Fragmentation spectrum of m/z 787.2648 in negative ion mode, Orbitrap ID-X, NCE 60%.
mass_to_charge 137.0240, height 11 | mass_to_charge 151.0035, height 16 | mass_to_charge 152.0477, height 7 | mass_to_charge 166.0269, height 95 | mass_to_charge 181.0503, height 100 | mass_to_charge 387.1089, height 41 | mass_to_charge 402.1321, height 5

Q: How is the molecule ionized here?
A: [M+HCOO]-
Q: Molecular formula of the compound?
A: C34H46O18
Q: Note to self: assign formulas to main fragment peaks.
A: 181.0503 C9H9O4-; 152.0477 C8H8O3-
Q: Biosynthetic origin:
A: Shikimates and Phenylpropanoids > Lignans > Furofuranoid lignans
Q: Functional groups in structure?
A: alcohol, methoxy, glycoside, benzene ring
Q: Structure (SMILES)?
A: COc1cc(C2OCC3C(c4cc(OC)c(OC5OC(CO)C(O)C(O)C5O)c(OC)c4)OCC23)cc(OC)c1OC1OC(CO)C(O)C(O)C1O
Q: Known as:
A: Liriodendrin
